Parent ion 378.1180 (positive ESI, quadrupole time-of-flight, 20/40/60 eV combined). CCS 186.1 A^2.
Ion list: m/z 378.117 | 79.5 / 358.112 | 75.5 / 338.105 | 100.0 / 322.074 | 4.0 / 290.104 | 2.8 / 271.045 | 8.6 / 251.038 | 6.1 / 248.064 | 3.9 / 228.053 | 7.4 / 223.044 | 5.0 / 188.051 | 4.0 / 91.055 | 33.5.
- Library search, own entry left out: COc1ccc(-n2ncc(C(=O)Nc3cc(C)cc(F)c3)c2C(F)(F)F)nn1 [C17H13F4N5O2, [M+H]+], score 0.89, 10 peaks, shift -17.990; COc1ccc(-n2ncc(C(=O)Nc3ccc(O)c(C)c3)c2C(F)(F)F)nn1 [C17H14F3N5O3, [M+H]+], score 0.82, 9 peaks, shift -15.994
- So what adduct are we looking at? [M+H]+
- Formula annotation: C17H14F3N5O2
- Determine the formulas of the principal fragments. 358.112 C17H14F2N5O2+; 338.105 C17H13FN5O2+; 322.074 C16H9FN5O2+; 271.045 C10H6F3N4O2+; 251.038 C10H5F2N4O2+
- Structure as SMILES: c1(C(F)(F)F)c(C(=O)Nc2cccc(C)c2)cnn1-c1ccc(OC)nn1
